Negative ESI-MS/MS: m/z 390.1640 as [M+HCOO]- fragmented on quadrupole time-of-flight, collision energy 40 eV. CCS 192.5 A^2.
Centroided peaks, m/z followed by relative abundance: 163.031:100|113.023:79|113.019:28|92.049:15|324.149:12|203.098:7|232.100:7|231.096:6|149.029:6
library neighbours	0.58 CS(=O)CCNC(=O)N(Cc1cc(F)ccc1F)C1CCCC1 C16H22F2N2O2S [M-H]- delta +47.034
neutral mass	345.1653
formula	C19H21F2N3O
smiles	O=C(NCc1cccnc1)N(Cc1cc(F)ccc1F)C1CCCC1
name	3-cyclopentyl-3-[(2,5-difluorophenyl)methyl]-1-[(pyridin-3-yl)methyl]urea
